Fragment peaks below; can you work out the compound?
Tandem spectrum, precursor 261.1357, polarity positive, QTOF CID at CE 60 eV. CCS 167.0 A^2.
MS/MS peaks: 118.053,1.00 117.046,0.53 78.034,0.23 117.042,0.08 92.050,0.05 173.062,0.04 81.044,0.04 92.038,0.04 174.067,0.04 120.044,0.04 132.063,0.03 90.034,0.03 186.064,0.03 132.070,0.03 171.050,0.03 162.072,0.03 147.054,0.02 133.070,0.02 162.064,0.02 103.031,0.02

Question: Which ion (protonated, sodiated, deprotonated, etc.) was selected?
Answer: [M+H]+
Question: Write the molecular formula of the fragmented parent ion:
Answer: C13H17N4O2+
Question: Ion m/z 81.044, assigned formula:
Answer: C4H5N2+
Question: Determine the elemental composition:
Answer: C13H16N4O2
Question: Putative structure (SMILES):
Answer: O=C(NCC1CNCCO1)c1ccc2nccn2c1
